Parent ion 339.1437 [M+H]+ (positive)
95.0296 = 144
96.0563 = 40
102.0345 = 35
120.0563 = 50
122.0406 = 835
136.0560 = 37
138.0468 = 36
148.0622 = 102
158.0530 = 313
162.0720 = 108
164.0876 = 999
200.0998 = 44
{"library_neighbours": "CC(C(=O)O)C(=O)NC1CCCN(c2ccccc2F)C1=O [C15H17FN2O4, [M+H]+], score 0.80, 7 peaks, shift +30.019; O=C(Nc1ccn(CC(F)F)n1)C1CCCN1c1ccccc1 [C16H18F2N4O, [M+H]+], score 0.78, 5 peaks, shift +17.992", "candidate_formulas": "C16H17F3N4O (+2.9 ppm), C14H14N10O (+3.6 ppm), C13H21F3N4OS (-7.1 ppm); 56 CHNOPSFCl formulas within 10 ppm", "formula": "C16H17F3N4O", "precursor_ion": "C16H18F3N4O+", "smiles": "c1cn(CC(F)F)nc1NC1CCCN(c2ccccc2F)C1=O", "name": "3-{[1-(2,2-difluoroethyl)-1H-pyrazol-3-yl]amino}-1-(2-fluorophenyl)piperidin-2-one", "instrument": "Bruker timsTOF Pro 2", "collision_energy": "60 eV"}
